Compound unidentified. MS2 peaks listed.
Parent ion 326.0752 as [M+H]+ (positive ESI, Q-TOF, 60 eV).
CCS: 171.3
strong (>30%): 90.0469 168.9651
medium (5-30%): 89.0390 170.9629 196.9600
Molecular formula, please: C15H20BrNO2
Structure, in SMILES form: Cc1cc(Br)cc(C(=O)N2CCC(C)(CO)CC2)c1
